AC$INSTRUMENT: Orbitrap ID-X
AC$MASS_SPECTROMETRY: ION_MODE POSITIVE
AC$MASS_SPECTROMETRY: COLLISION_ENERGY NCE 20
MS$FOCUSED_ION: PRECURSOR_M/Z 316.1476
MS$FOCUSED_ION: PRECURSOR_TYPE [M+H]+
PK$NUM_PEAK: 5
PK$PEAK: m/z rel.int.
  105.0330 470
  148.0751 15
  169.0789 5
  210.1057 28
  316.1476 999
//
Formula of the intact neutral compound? C17H21N3OS
Key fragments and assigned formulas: 105.0330 C7H5O+
What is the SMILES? N1(c2ncc(C(C)C)s2)CCN(C(=O)c2ccccc2)CC1
